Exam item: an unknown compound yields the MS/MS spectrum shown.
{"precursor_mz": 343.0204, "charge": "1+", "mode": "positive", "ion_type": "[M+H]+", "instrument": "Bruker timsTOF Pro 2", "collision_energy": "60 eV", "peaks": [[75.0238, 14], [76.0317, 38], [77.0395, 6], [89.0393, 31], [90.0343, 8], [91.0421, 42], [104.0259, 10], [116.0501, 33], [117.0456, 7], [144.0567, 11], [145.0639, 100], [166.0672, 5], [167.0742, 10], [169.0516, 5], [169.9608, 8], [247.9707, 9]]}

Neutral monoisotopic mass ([M+H]+): 343.0204 - 1.0073 = 342.0131 Da
The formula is C15H11BrN4O (+4.4 ppm, RDBE 12).
With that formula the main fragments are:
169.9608 C6H5BrN+, loss of C9H7N3O
167.0742 C12H9N+, loss of C3H3BrN3O
144.0567 C8H6N3+, loss of C7H6BrNO
91.0421 C6H5N+, loss of C9H7BrN3O
90.0343 C6H4N+, loss of C9H8BrN3O
89.0393 C7H5+, loss of C8H7BrN4O
77.0395 C6H5+, loss of C9H7BrN4O; phenyl
76.0317 C6H4+, loss of C9H8BrN4O
75.0238 C6H3+, loss of C9H9BrN4O
Give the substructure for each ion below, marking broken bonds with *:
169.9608 *Nc1ccccc1Br
144.0567 *c1cccc(-n2ccnn2)c1
91.0421 *Nc1ccccc1*
90.0343 *Nc1ccccc1*
Structure: O=C(Nc1ccccc1Br)c1cccc(-n2ccnn2)c1 (C15H11BrN4O).
